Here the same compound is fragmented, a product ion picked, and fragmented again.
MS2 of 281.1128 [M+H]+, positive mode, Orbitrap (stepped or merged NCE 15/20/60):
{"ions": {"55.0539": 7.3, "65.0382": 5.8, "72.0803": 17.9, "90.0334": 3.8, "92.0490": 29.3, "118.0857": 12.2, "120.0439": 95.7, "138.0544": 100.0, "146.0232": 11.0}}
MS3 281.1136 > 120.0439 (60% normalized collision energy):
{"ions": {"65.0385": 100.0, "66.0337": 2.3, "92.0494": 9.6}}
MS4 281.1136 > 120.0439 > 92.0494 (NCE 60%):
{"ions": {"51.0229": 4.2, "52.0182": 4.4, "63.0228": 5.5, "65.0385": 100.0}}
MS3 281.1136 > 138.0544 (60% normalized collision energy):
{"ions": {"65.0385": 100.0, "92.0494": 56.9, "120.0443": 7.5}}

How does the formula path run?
C13H17N2O5+ -(C6H11NO4)-> C7H6NO+ -(CO)-> C6H6N+
C13H17N2O5+ -(C6H9NO3)-> C7H8NO2+
formula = C13H16N2O5
class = Amino acids, peptides, and analogues
smiles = CC(C)C(NC(=O)Nc1ccccc1C(=O)O)C(=O)O
